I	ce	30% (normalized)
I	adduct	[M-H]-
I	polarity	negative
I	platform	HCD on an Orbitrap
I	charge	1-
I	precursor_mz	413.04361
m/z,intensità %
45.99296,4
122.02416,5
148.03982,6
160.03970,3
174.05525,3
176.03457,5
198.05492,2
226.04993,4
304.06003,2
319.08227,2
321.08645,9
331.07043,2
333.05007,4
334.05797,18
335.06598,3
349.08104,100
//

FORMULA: C19H14N2O7S
SMILES: O=C1C(=Cc2ccc([N+](=O)[O-])cc2)CS(=O)(=O)CC1=Cc1ccc([N+](=O)[O-])cc1
